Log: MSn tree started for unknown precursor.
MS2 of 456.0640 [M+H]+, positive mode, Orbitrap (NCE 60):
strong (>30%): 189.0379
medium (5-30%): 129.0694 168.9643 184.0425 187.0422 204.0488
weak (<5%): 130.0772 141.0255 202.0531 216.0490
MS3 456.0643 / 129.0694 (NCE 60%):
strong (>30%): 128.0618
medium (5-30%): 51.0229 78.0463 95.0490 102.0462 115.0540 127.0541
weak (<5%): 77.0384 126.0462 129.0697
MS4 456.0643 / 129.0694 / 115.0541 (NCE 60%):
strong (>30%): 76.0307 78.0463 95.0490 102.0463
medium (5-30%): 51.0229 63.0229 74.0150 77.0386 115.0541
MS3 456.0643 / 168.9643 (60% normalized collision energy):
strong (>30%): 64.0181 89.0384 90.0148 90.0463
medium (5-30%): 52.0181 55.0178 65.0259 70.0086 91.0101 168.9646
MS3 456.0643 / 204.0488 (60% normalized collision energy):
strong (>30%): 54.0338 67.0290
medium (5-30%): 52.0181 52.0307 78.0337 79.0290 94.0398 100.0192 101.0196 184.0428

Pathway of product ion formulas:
C18H18BrF3N5O+, minus C8H9BrF3N5O gives C10H9+, minus CH2 gives C9H7+
C18H18BrF3N5O+, minus C11H12F3N5O gives C7H6Br+
C18H18BrF3N5O+, minus C12H13BrO gives C6H5F3N5+
FORMULA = C18H17BrF3N5O
SMILES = FC(F)(F)c1nnc2ccc(NCC3(c4cccc(Br)c4)CCOCC3)nn12
